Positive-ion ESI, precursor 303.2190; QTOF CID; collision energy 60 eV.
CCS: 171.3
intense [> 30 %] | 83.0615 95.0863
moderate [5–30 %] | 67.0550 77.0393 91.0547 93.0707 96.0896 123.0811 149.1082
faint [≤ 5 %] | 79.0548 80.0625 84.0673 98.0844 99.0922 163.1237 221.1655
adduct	[M+H]+
precursor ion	C17H27N4O+
fragments	123.0811 C8H11O+; 95.0863 C7H11+; 93.0707 C7H9+; 83.0615 C4H7N2+; 67.0550 C5H7+
formula	C17H26N4O
rdbe	7
smiles	CN1CCN(C(=O)C2=CCCCCC2)CC1c1nccn1C
